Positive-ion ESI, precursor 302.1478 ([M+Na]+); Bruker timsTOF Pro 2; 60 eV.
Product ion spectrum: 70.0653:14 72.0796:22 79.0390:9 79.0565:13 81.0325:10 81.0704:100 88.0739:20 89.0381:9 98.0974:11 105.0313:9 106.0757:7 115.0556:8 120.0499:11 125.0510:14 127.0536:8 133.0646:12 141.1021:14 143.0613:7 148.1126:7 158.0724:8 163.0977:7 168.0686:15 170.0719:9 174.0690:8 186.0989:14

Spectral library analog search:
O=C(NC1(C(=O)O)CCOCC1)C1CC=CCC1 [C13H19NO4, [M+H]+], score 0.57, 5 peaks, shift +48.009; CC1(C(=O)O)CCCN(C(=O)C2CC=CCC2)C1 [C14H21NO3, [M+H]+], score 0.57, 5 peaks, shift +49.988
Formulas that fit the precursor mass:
C14H21N3O3 (+1.0 ppm), C11H22FN3O4 (-3.1 ppm), C12H20F3N3O (+9.8 ppm); 11 CHNOPSFCl formulas within 10 ppm
Molecular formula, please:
C14H21N3O3
Fragment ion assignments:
141.1021 C7H13N2O+; 133.0646 C9H9O+; 98.0974 C6H12N+; 81.0704 C6H9+; 81.0325 C5H5O+; 79.0565 C6H7+; 72.0796 C4H10N+; 70.0653 C4H8N+
Output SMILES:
CCCC(=O)NC1(CNC(=O)c2ccon2)CCCC1
